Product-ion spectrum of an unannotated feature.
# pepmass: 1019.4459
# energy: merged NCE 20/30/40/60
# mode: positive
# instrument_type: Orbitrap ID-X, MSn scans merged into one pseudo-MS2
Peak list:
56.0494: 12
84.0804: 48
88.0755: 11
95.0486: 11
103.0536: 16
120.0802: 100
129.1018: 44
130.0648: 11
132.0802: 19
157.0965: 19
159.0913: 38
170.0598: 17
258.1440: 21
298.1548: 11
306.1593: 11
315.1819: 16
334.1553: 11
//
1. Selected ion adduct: [M+H]+
2. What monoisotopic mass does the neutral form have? 1018.4405
3. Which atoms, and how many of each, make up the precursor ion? C49H67N10O10S2+
4. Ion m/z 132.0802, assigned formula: C9H10N+
5. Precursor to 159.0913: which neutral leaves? C39H56N8O10S2
6. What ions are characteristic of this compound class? 159.0913 = tryptophan immonium, 130.0648 = indolylmethyl (quinolinium), 120.0802 = phenylalanine immonium
7. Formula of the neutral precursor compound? C49H66N10O10S2
8. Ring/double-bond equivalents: 22
9. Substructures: amide, lactam, alcohol, primary amine, benzene ring, indole
10. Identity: Octreotide
11. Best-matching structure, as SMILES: C(CCCN)C1NC(=O)C(Cc2c[nH]c3ccccc23)NC(=O)C(Cc2ccccc2)NC(=O)C(NC(=O)C(N)Cc2ccccc2)CSSCC(C(=O)NC(CO)C(C)O)NC(=O)C(C(C)O)NC1=O
